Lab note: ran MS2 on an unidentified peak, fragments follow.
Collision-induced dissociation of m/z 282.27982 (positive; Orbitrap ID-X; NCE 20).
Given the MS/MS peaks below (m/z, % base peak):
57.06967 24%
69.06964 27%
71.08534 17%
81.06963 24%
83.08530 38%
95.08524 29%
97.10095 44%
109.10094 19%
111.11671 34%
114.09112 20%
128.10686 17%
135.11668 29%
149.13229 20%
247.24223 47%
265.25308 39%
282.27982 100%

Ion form [M+H]+; neutral M computed as 282.27982 - 1.0073 = 281.2725.
The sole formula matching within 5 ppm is C18H35NO, at +2.4 ppm with RDBE 2.
Fragment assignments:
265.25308 C18H33O+, loss of ammonia (H3N)
247.24223 C18H31+, loss of H5NO
111.11671 C8H15+, loss of C10H21NO
97.10095 C7H13+, loss of C11H23NO
83.08530 C6H11+, loss of C12H25NO
These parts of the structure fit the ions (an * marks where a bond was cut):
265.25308 *C(=O)CCCCCCCC=CCCCCCCCC
111.11671 *CCCCCCCC
97.10095 *CCCCCCC
83.08530 *CCCCCC
Here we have Oleamide, C18H35NO, whose SMILES is CCCCCCCCC=CCCCCCCCC(N)=O.
